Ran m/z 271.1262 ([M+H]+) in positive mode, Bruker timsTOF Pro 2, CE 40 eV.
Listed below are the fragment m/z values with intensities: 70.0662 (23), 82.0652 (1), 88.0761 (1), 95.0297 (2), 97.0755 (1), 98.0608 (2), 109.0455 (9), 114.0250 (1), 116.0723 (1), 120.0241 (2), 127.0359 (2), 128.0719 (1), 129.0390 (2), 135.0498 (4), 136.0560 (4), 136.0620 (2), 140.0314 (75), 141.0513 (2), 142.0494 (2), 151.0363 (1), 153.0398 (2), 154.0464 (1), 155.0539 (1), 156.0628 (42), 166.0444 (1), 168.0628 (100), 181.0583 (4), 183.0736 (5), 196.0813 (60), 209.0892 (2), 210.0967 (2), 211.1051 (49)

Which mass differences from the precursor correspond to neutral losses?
C2H4O2 (acetic acid) to 211.1051
Neutral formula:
C13H16F2N2O2
Best-matching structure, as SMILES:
O=C(O)CCN1CCN(c2cc(F)ccc2F)CC1
